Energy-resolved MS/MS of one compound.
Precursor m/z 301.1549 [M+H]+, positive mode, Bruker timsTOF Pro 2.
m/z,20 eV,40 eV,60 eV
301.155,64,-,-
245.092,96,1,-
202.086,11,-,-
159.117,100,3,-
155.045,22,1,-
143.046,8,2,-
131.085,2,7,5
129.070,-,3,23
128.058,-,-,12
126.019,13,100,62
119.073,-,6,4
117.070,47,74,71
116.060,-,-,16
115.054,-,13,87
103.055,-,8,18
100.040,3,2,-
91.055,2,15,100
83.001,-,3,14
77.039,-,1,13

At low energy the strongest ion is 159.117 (C12H15+), but at high energy 91.055 (C7H7+) outgrows it.
FRAGMENTS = 245.092 C13H13N2O3+, 159.117 C12H15+, 155.045 C6H7N2O3+, 129.070 C10H9+, 128.058 C5H8N2O2+, 126.019 C5H4NO3+, 117.070 C9H9+, 115.054 C9H7+
FORMULA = C17H20N2O3
SMILES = COc1cc(C(=O)N2CC(c3ccccc3)CC2(C)C)on1
